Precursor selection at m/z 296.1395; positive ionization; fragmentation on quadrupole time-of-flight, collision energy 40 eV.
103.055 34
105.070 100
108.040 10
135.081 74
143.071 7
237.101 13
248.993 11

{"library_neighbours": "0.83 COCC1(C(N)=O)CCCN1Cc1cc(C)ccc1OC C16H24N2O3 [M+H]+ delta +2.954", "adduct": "[M+H]+", "formula": "C17H17N3O2", "precursor_ion": "C17H18N3O2+", "fragments": "135.081 C9H11O+; 105.070 C8H9+; 103.055 C8H7+", "smiles": "COc1ccccc1CCNc1nc2ccccc2c(=O)[nH]1"}
